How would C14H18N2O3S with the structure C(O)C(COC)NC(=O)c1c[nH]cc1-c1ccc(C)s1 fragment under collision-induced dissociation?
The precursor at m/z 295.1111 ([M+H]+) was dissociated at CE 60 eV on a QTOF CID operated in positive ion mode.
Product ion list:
{91.054, 245}, {102.048, 442}, {117.058, 423}, {118.066, 788}, {128.048, 130}, {129.058, 447}, {134.020, 164}, {135.027, 999}, {147.016, 214}, {155.062, 150}, {162.038, 287} [C9H8NS+], {190.033, 390} [C10H8NOS+]
